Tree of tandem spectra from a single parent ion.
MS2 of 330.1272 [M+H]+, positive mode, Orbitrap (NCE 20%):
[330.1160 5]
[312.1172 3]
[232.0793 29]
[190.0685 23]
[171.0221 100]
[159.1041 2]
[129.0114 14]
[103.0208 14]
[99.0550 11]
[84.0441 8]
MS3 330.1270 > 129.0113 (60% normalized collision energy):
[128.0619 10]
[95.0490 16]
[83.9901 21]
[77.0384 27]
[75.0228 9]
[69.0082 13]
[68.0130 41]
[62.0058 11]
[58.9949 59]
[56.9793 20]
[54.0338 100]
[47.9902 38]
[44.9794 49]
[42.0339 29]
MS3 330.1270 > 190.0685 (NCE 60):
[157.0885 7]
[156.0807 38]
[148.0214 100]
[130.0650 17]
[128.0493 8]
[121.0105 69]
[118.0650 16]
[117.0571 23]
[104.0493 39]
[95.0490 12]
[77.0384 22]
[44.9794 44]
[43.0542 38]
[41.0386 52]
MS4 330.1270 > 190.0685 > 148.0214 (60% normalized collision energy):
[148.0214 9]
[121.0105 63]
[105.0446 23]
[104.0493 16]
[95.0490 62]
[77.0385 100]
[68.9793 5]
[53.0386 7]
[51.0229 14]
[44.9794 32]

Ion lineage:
C17H20N3O2S+ -(C13H15NO)-> C4H5N2OS+
C17H20N3O2S+ -(C6H8N2O2)-> C11H12NS+ -(C3H6)-> C8H6NS+
Formula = C17H19N3O2S
Smiles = CCCn1cc(SCC(=O)Nc2cc(C)on2)c2ccccc21
